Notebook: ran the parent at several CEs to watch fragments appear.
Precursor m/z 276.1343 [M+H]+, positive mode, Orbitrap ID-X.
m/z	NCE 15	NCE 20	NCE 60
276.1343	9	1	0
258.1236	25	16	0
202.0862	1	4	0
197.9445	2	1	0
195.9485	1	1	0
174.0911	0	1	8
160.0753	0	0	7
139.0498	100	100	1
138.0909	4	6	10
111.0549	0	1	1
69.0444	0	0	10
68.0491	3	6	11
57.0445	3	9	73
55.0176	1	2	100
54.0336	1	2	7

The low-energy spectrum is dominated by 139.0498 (C6H7N2O2+), the high-energy spectrum by 55.0176 (C3H3O+).
Q: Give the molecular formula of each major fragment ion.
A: 258.1236 C14H16N3O2+, 139.0498 C6H7N2O2+, 138.0909 C8H12NO+, 69.0444 C3H5N2+, 57.0445 C2H5N2+, 55.0176 C3H3O+
Q: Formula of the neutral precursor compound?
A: C14H17N3O3
Q: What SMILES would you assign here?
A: CCc1ccc(O)c(NC(=O)CCc2nc(C)no2)c1
